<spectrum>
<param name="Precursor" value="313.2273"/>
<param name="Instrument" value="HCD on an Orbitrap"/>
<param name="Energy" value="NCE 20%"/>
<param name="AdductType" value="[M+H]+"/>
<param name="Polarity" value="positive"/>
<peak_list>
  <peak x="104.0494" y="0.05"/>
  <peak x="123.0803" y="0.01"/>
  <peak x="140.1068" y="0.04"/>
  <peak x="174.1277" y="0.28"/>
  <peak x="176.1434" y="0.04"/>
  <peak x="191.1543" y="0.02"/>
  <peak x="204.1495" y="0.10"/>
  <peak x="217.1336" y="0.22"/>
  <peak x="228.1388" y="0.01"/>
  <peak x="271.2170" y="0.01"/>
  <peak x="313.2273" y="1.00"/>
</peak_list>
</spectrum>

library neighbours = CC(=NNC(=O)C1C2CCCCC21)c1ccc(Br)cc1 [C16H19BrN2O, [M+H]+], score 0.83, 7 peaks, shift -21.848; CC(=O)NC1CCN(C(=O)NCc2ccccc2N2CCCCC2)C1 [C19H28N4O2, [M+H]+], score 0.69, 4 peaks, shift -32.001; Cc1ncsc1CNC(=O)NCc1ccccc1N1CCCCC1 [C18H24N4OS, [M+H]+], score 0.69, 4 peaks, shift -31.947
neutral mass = 312.2202
candidate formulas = C20H28N2O (-0.4 ppm), C12H30ClFN6 (-1.4 ppm), C15H28F4N2 (+3.7 ppm); 6 CHNOPSFCl formulas within 5 ppm
formula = C20H28N2O
smiles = c1ccccc1C(CCCCC)=NNC(=O)C1C2CCCCC21
